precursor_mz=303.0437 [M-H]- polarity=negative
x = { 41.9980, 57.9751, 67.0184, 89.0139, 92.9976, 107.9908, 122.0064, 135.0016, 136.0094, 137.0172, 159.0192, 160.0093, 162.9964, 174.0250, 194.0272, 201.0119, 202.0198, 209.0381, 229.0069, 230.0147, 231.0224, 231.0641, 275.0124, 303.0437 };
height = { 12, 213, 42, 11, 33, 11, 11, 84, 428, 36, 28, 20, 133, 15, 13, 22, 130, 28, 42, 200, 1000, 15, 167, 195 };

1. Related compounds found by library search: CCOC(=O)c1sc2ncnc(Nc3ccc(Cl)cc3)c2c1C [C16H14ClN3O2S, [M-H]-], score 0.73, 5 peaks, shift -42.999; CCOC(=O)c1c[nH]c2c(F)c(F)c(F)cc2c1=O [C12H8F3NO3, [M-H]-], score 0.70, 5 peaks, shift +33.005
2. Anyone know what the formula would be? C14H12N2O4S
3. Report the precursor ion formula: C14H11N2O4S-
4. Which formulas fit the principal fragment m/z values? 231.0224 C11H7N2O2S-, 230.0147 C11H6N2O2S-, 136.0094 C6H4N2S-
5. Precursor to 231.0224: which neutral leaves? C3H4O2
6. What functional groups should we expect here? ester; amide; nitrile; furan; thiophene
7. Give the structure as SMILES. CCOC(=O)c1sc(NC(=O)c2ccco2)c(C#N)c1C
8. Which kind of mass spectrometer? Orbitrap ID-X
9. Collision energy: NCE 45%
